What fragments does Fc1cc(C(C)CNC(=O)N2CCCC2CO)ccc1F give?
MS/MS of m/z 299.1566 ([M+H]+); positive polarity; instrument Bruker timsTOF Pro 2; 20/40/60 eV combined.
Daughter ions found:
+++ >30% at m/z 102.0926 [C5H12NO+] 299.1572 [C15H21F2N2O2+].
++ 5-30% at m/z 84.0822 [C5H10N+] 127.0366 [C7H5F2+].
+ <5% at m/z 85.0662 [C5H9O+].
CCS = 164.8
